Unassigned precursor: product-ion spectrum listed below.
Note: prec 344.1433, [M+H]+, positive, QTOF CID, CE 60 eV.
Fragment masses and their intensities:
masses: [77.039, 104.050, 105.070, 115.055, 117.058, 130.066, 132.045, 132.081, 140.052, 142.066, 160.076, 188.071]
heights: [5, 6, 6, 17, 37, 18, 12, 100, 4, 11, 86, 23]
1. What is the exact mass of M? 343.1354
2. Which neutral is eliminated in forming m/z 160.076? C8H12N2OS
3. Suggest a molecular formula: C18H21N3O2S
4. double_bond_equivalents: 10
5. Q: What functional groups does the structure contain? amide, lactam, benzene ring, thiazole
6. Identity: N-[1-(4-methyl-1,3-thiazol-2-yl)propyl]-2-(2-oxopyrrolidin-1-yl)benzamide
7. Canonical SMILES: CCC(NC(=O)c1ccccc1N1CCCC1=O)c1nc(C)cs1
